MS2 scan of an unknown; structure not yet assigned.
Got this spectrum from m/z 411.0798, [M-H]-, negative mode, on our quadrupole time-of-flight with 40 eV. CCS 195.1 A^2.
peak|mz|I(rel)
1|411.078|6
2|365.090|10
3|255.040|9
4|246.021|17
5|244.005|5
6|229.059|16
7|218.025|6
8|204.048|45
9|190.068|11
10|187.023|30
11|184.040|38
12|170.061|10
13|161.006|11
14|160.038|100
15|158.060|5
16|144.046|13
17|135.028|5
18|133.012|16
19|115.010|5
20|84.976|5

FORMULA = C19H16F4N2O2S
SMILES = O=C(Nc1cccc(C(F)(F)F)c1)C1CSC(Cc2ccccc2F)C(=O)N1
